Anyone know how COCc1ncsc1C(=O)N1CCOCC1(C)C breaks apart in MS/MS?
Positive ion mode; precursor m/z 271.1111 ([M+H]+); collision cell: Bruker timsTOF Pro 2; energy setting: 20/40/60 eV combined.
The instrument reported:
70.9960 12
98.0065 17 C4H4NS+
111.0018 6 C4H3N2S+
112.0223 4 C5H6NS+
123.0021 4 C5H3N2S+
126.0013 63 C5H4NOS+
138.0009 3 C6H4NOS+
152.0535 4
156.0118 6 C6H6NO2S+
167.0283 49 C7H7N2OS+
199.0544 5 C8H11N2O2S+
239.0855 100 C11H15N2O2S+
CCS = 156.3
